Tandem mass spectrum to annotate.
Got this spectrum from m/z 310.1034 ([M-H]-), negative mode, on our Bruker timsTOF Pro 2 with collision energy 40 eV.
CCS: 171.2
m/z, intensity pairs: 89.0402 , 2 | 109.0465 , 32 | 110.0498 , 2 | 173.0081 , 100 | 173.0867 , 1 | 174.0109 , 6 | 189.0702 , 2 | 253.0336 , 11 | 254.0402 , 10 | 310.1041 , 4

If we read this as [M-H]-, the neutral should be 310.1034 + 1.0073 = 311.1107 Da.
Entry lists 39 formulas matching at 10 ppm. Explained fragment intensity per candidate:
C14H18FN3O2S +1.0 ppm, 100%
C9H19ClFN7S +3.7 ppm, 100%
C11H16F3N3O4 +4.5 ppm, 96%
Explained-intensity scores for C14H18FN3O2S and C9H19ClFN7S are indistinguishable; the molecular formula is C14H18FN3O2S (+1.0 ppm, RDBE 7).
The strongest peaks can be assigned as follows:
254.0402 C10H9FN3O2S-, loss of butene (C4H8)
253.0336 C10H8FN3O2S-, loss of C4H9
173.0081 C7H6FO2S-, loss of C7H11N3
109.0465 C7H6F-, loss of C7H11N3O2S
Which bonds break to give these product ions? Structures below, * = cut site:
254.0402 *n1cc(NS(=O)(=O)c2cccc(F)c2C)cn1
253.0336 *n1cc(NS(=O)(=O)c2cccc(F)c2C)cn1
173.0081 *S(=O)(=O)c1cccc(F)c1C
109.0465 *c1cccc(F)c1C
We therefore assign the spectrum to Cc1c(F)cccc1S(=O)(=O)Nc1cnn(C(C)(C)C)c1, a compound of formula C14H18FN3O2S.
